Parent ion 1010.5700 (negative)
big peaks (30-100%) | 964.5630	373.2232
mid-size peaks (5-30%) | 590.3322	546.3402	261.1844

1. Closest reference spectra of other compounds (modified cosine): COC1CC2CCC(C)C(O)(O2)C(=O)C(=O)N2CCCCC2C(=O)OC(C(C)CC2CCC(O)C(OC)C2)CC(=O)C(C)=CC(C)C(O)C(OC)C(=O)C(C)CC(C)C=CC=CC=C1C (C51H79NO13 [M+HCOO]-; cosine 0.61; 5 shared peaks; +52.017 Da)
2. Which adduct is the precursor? [M+HCOO]-
3. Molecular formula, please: C52H79N5O12
4. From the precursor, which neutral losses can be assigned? CH2O2 (formic acid from the adduct) to 964.5630
5. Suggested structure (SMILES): COC1CC2CCC(C)C(O)(O2)C(=O)C(=O)N2CCCCC2C(=O)OC(C(C)CC2CCC(n3ncnn3)C(OC)C2)CC(=O)C(C)C=C(C)C(O)C(OC)C(=O)C(C)CC(C)C=CC=CC=C1C
6. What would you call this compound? 42-(2-Tetrazolyl)rapamycin
7. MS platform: Orbitrap ID-X
8. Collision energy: NCE 15
